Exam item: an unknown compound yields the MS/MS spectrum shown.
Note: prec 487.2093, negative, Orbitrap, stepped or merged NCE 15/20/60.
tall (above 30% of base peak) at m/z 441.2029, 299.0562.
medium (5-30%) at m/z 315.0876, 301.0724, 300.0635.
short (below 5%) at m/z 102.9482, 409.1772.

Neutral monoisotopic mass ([M+HCOO]-): 487.2093 - 44.9982 = 442.2111 Da
Taking C25H26N6O2 from the 72 candidates at 5 ppm (-1.4 ppm error, RDBE 16).
Fragment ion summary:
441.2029 C25H25N6O2-, loss of formic acid from the adduct (CH2O2)
409.1772 C24H21N6O-, loss of C2H6O3
315.0876 C18H11N4O2-, loss of C8H16N2O2
301.0724 C17H9N4O2-, loss of C9H18N2O2
299.0562 C17H7N4O2-, loss of C9H20N2O2
Fragment-to-structure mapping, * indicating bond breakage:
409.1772 *c1cc2ncnc(Nc3cccc(C#C)c3)c2cc1NC(=O)N1CC2CCN(C)C2C1
315.0876 *C(=O)Nc1cc2c(Nc3cccc(C#C)c3)ncnc2cc1OC
301.0724 *Oc1cc2ncnc(Nc3cccc(C#C)c3)c2cc1NC(*)=O
299.0562 *Oc1cc2ncnc(Nc3cccc(C#C)c3)c2cc1NC(*)=O
Our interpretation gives Theliatinib (C25H26N6O2): c1ccc(Nc2ncnc3cc(OC)c(NC(=O)N4CC5CCN(C)C5C4)cc23)cc1C#C
